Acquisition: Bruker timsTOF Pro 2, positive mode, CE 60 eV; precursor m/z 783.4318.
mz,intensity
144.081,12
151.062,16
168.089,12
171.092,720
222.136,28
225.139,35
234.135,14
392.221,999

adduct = [2M+H]+
formula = C21H25N7O
fragments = 392.221 C21H26N7O+; 171.092 C11H11N2+
smiles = c1(-n2ncc3c2CC(C)(C)CN(C(=O)c2nc4n(n2)CCCN4)C3)ccccc1
